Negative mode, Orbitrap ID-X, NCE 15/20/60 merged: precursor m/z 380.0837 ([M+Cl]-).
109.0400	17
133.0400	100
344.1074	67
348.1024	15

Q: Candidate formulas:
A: C15H21F2N3S2 (-0.6 ppm), C17H19N3O3S (-1.2 ppm), C10H13F6N7 (+1.8 ppm), C19H20ClNO3 (+3.3 ppm), C11H25Cl2N5OS (-4.0 ppm); 35 CHNOPSFCl formulas within 5 ppm
Q: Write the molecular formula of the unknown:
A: C17H19N3O3S
Q: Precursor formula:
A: C17H19ClN3O3S-
Q: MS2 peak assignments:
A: 344.1074 C17H18N3O3S-
Q: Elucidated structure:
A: Cc1ccc(S(=O)(=O)NCCn2cc(-c3ccco3)cn2)cc1C
